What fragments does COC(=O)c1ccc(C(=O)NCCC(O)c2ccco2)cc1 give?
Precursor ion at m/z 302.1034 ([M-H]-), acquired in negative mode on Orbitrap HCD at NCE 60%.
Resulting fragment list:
41.9980 ... 1.00 [CNO-]; 67.0183 ... 0.16 [C4H3O-]; 178.0499 ... 0.06;
121.0288 ... 0.04; 49.0078 ... 0.04 [C4H-]; 41.0027 ... 0.03 [C2HO-]
